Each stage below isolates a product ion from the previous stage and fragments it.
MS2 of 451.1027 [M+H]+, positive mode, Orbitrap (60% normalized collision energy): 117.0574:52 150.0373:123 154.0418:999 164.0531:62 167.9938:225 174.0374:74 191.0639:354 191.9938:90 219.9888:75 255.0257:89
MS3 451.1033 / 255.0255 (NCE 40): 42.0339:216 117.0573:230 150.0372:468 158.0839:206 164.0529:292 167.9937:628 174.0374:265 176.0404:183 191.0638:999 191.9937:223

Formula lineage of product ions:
C20H24ClN4O2S2+, minus C10H13ClN2 gives C10H11N2O2S2+
Formula	C20H23ClN4O2S2
Class	Piperazines
Smiles	Cc1cc(-c2c(C)sc(C)c2S(=O)(=O)N2CCN(c3cccc(Cl)c3)CC2)n[nH]1
Name	1-(3-CHLOROPHENYL)-4-{[2,5-DIMETHYL-4-(3-METHYL-1H-PYRAZOL-5-YL)THIOPHEN-3-YL]SULFONYL}PIPERAZINE
